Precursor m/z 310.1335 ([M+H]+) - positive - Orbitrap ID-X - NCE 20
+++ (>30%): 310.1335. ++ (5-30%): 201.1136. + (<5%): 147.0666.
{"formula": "C13H19N5O2S", "fragments": "201.1136 C11H13N4+", "rdbe": "7", "smiles": "CN(C1CCN(c2ncnc3[nH]ccc23)CC1)S(C)(=O)=O"}
